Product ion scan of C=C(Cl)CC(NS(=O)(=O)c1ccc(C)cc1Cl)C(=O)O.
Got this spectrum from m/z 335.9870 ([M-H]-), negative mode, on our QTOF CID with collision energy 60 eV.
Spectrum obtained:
(77.966 100)  (79.981 3)  (98.930 3)  (104.050 28)
(105.059 5)  (106.044 3)  (107.050 8)  (122.038 4)
(168.013 3)  (188.974 3)  (203.988 10)  (204.005 3)
Collision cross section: 169.3
